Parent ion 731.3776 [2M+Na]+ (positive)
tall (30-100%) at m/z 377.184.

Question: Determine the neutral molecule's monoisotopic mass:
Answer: 354.1943
Question: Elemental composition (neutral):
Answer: C21H26N2O3
Question: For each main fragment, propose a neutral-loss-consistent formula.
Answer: 377.184 C21H26N2NaO3+
Question: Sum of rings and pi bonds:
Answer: 10
Question: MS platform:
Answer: Bruker timsTOF Pro 2
Question: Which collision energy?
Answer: 40 eV
Question: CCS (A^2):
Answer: 276.2
